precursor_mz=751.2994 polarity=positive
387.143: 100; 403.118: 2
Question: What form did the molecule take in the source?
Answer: [2M+Na]+
Question: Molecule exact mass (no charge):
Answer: 364.1535
Question: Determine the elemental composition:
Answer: C20H20N4O3
Question: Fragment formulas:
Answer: 387.143 C20H20N4NaO3+
Question: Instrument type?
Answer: Bruker timsTOF Pro 2
Question: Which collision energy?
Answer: stepped 20/40/60 eV
Question: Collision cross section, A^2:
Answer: 268.9
